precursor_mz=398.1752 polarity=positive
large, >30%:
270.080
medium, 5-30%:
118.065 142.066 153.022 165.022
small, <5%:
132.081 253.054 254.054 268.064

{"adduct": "[M+H]+", "formula": "C21H24ClN5O", "precursor_ion": "C21H25ClN5O+", "fragments": "270.080 C15H13ClN3+, 165.022 C8H6ClN2+, 153.022 C7H6ClN2+, 142.066 C10H8N+, 118.065 C8H8N+", "smiles": "CC(=O)N1CCN(Cc2ccccc2NCc2cn3cc(Cl)ccc3n2)CC1", "instrument": "Bruker timsTOF Pro 2", "collision_energy": "40 eV", "ccs": "192.3"}
